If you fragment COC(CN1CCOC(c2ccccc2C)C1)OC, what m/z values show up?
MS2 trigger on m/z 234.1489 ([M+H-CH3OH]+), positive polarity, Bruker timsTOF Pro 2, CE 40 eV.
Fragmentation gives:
117.070 999 C9H9+
91.054 834 C7H7+
119.086 828 C9H11+
115.054 824 C9H7+
105.070 506 C8H9+
130.065 218 C9H8N+
144.081 207 C10H10N+
131.085 196 C10H11+
158.096 162 C11H12N+
129.071 136 C10H9+
128.062 132 C10H8+
131.072 117 C9H9N+
